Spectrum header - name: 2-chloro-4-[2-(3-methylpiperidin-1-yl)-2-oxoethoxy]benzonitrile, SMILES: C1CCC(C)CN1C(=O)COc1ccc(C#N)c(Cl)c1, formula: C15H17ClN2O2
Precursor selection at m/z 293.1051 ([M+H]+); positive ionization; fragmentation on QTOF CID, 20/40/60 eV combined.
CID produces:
m/z|Intensity
84.0814|22
98.0971|6
112.0766|3
112.1131|4
113.0843|3
126.0924|48
141.1156|18
293.1055|100
